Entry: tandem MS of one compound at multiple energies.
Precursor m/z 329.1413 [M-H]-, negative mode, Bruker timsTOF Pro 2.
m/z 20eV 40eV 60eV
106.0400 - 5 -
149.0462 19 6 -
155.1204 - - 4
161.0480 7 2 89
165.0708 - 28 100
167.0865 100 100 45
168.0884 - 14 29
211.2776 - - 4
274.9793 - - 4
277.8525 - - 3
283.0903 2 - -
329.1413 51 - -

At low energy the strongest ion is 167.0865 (C13H11-), but at high energy 165.0708 (C13H9-) outgrows it.
1. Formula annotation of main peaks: 167.0865 C13H11-, 165.0708 C13H9-, 161.0480 C7H5N4O-, 149.0462 C6H5N4O-
2. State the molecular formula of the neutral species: C20H18N4O
3. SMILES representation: Cc1noc2ncnc(NCC(c3ccccc3)c3ccccc3)c12
